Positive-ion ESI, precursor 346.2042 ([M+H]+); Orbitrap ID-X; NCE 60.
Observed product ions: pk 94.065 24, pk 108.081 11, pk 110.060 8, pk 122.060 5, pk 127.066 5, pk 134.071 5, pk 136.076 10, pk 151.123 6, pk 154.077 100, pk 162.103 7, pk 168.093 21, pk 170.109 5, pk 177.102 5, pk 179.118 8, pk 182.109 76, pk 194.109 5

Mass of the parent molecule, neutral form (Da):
345.1965
Ion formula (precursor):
C18H25FN5O+
Peak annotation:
182.109 C9H13FN3+; 179.118 C10H15N2O+; 168.093 C8H11FN3+; 162.103 C9H12N3+; 154.077 C7H9FN3+; 136.076 C8H10NO+; 110.060 C6H8NO+; 94.065 C6H8N+
The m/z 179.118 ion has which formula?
C10H15N2O+
Q: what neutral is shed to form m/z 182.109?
C9H12N2O
Write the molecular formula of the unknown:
C18H24FN5O
How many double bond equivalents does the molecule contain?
9
Which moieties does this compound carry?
tertiary amine, pyridine, pyrimidine, aryl fluoride
Structure, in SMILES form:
CCc1ncnc(N2CCCN(Cc3ccn(C)c(=O)c3)CC2)c1F
